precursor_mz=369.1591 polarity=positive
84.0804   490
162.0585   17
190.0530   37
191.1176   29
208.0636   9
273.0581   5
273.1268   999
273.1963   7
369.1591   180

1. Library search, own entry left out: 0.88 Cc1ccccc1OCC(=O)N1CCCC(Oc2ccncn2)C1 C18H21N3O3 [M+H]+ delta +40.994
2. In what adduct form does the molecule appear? [M+H]+
3. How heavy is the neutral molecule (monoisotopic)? 368.1518
4. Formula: C16H24N4O4S
5. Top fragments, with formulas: 273.1268 C12H21N2O3S+; 190.0530 C7H12NO3S+; 84.0804 C5H10N+
6. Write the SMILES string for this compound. CS(=O)(=O)N1CCC(C(=O)N2CCCC(Oc3cnccn3)C2)CC1
7. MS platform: Orbitrap ID-X
8. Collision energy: 20% (normalized)
